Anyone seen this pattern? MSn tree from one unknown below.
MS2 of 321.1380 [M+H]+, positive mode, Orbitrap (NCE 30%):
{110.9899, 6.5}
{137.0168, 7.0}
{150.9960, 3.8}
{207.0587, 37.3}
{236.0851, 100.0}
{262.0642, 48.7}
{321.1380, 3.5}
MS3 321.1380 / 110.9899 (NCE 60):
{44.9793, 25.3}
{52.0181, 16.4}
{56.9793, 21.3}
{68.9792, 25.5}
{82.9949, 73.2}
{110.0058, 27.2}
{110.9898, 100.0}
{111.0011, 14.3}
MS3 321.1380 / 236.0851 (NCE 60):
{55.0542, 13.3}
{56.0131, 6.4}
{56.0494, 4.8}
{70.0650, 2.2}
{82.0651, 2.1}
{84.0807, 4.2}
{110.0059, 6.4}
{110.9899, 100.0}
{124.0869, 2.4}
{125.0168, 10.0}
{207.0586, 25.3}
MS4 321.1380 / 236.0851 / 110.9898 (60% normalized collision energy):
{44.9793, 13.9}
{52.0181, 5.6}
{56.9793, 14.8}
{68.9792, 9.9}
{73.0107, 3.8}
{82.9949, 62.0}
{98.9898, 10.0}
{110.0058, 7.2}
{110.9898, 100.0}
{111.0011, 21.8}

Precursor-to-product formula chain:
C15H21N4O2S+, minus C4H7NO gives C11H14N3OS+
1. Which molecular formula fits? C15H20N4O2S
2. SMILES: CC(C)NC(=O)N1CCCC(c2nnc(-c3cccs3)o2)C1
